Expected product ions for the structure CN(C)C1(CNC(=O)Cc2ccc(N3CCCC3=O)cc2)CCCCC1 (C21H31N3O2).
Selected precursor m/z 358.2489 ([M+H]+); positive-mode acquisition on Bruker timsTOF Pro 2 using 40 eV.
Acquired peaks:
DOMINANT (over 30%): 112.113 174.092 202.087. INTERMEDIATE (5 to 30%): 95.086 219.113. MINOR (up to 5%): 67.055 231.113 313.190.
CCS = 187.4
